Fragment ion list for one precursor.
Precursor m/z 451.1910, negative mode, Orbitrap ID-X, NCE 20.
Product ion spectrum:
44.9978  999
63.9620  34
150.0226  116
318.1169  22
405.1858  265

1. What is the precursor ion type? [M+HCOO]-
2. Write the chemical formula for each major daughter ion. 405.1858 C21H29N2O4S-, 150.0226 C4H8NO3S-, 63.9620 O2S-
3. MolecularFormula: C21H30N2O4S
4. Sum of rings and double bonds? 8
5. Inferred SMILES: O=C(CC1CC2CCC1C2)NCc1ccccc1CS(=O)(=O)N1CCOCC1
